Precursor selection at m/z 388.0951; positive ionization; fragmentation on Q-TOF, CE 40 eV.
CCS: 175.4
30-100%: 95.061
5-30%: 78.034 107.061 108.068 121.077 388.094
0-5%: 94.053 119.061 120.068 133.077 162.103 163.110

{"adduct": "[M+H]+", "precursor_ion": "C16H17F3N3O3S+", "formula": "C16H16F3N3O3S", "rdbe": "9", "groups": "sulfonamide; benzene ring; pyridine; piperazine; trifluoromethyl", "smiles": "C(F)(F)(F)Oc1ccccc1S(=O)(=O)N1CCN(c2ccccn2)CC1"}
